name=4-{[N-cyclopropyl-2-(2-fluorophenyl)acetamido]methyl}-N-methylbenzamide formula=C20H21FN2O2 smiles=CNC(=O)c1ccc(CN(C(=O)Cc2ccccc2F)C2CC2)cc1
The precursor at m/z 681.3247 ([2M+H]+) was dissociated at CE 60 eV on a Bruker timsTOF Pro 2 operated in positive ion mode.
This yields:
strong (>30%): 205.135 148.076
medium (5-30%): 206.133 120.082 91.055
weak (<5%): 207.034 174.095 174.091 131.052 73.046
Ion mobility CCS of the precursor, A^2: 241.1
